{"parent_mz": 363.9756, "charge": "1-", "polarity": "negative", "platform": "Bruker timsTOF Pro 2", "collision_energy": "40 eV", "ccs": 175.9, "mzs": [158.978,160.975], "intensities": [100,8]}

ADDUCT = [M-H]-
FORMULA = C12H13Cl2N3O2S2
RDBE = 7
GROUPS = sulfone; benzene ring; aryl chloride
SMILES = CCCNc1nnc(S(=O)(=O)Cc2ccc(Cl)cc2Cl)s1
